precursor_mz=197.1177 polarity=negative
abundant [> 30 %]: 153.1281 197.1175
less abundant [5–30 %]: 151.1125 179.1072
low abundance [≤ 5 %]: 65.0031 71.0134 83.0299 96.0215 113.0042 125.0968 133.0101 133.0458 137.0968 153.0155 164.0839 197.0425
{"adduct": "[M-H]-", "neutral_mass": "198.1256", "candidate_formulas": "C11H18O3 (-3.1 ppm)", "formula": "C11H18O3", "smiles": "C1(O)(C2CCCCC2)CC(C(=O)O)C1", "instrument": "Orbitrap ID-X, MSn scans merged into one pseudo-MS2", "collision_energy": "stepped or merged NCE 20/30/40/60"}
